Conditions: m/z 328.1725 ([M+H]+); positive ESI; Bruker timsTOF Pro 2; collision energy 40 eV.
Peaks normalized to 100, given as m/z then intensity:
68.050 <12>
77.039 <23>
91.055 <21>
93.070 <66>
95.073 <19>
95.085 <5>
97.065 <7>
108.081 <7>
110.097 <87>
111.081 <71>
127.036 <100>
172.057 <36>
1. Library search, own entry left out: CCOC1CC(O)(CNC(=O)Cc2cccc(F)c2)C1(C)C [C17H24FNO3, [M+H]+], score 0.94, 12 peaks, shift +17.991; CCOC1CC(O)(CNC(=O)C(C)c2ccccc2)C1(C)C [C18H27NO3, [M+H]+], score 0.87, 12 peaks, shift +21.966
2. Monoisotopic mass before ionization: 327.1646
3. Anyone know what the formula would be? C17H23F2NO3
4. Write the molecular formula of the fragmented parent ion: C17H24F2NO3+
5. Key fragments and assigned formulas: 127.036 C7H5F2+; 111.081 C7H11O+; 110.097 C7H12N+
6. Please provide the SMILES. CCOC1CC(O)(CNC(=O)Cc2c(F)cccc2F)C1(C)C
